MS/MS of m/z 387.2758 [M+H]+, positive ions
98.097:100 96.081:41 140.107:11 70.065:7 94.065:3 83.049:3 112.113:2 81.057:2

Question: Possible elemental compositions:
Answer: C22H34N4O2 (+0.9 ppm), C16H36F2N4O4 (-5.0 ppm), C20H33F3N4 (+7.2 ppm); 26 CHNOPSFCl formulas within 10 ppm
Question: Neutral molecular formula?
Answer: C22H34N4O2
Question: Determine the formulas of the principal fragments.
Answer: 140.107 C8H14NO+, 98.097 C6H12N+, 96.081 C6H10N+, 70.065 C4H8N+
Question: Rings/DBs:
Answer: 8
Question: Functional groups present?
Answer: amide; tertiary amine; benzene ring; piperidine
Question: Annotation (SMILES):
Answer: Cc1ccc(NC(=O)CC2CCN(C)CC2)cc1NC(=O)CN1CCCCC1
Question: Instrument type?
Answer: Bruker timsTOF Pro 2
Question: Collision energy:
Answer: 60 eV
Question: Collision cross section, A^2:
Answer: 198.5
